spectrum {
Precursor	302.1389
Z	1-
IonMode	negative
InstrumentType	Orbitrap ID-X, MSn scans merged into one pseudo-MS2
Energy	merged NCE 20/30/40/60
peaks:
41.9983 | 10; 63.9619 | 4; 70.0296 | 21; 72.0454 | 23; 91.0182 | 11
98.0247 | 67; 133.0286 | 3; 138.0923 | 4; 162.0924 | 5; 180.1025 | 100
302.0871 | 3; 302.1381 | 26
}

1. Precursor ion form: [M-H]-
2. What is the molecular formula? C17H21NO4
3. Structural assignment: CC(O)(CNC(=O)C1CC=CCC1)c1ccc2c(c1)OCO2
